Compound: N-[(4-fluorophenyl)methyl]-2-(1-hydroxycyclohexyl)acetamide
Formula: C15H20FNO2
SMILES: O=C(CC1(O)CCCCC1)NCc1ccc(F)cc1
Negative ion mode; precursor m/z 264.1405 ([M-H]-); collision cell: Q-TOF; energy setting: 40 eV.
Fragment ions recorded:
95.0302:100[C6H4F-] 109.0452:3[C7H6F-] 120.0253:8 122.0411:16[C7H5FN-] 123.0610:19 124.0576:7[C7H7FN-] 148.0570:5[C9H7FN-] 150.0362:17[C8H5FNO-] 166.0675:82[C9H9FNO-]
Collision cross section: 165.2
